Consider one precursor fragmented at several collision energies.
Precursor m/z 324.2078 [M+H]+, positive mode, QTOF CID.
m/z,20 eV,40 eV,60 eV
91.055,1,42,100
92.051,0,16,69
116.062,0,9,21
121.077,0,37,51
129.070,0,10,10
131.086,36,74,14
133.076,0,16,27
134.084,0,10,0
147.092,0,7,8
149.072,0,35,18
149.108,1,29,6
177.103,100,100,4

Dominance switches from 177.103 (C10H13N2O+) to 91.055 (C7H7+) across the collision energy range.
{"formula": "C20H25N3O", "smiles": "c1ccc(C(NCc2cccnc2N2CCOCC2)C2CC2)cc1"}
